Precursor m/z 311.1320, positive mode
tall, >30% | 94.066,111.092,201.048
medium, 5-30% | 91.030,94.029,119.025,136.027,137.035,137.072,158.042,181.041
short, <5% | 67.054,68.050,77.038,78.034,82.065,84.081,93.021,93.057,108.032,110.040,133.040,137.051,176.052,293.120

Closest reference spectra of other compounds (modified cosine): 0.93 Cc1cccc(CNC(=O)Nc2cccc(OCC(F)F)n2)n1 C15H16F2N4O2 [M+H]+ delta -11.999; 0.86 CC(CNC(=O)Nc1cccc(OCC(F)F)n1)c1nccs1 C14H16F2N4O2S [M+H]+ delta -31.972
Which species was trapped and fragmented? [M+H]+
Which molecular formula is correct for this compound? C14H16F2N4O2
Main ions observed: 201.048 C8H7F2N2O2+, 181.041 C8H6FN2O2+, 158.042 C7H6F2NO+, 137.035 C6H5N2O2+, 136.027 C6H4N2O2+, 111.092 C6H11N2+, 84.081 C5H10N+, 68.050 C4H6N+
Diagnostic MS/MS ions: 84.081 = tetrahydropyridinium (piperidine type)
From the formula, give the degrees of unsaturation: 8
Putative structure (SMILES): N#CC1CCN(C(=O)Nc2cccc(OCC(F)F)n2)CC1
MS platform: Bruker timsTOF Pro 2
Which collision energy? 40 eV
Collision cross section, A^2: 173.2
